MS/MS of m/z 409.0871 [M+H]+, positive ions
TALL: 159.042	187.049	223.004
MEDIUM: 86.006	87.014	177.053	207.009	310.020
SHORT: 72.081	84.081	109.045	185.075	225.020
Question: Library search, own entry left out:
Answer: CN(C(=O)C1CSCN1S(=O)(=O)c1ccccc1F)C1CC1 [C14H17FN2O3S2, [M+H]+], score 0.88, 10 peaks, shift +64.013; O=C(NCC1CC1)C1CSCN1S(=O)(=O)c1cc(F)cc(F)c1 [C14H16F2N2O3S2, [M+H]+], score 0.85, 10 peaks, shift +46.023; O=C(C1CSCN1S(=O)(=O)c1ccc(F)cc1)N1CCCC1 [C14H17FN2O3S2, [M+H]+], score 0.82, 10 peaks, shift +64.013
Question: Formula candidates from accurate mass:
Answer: C16H19F3N2O3S2 (+2.2 ppm), C19H18FO7P (+5.9 ppm), C19H16N6OS2 (-7.1 ppm), C15H19Cl2FN4O4 (+7.6 ppm), C21H19F3OS2 (-7.6 ppm); 245 CHNOPSFCl formulas within 10 ppm
Question: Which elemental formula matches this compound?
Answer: C16H19F3N2O3S2
Question: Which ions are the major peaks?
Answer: 310.020 C11H11F3NO2S2+; 207.009 C8H6F3OS+; 87.014 C3H5NS+; 86.006 C3H4NS+; 84.081 C5H10N+
Question: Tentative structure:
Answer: C(F)(F)(F)c1cc(S(=O)(=O)N2CSCC2C(=O)N(C)C2CC2)ccc1C
Question: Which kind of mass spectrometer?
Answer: Bruker timsTOF Pro 2
Question: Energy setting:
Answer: 40 eV
Question: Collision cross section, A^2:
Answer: 183.2
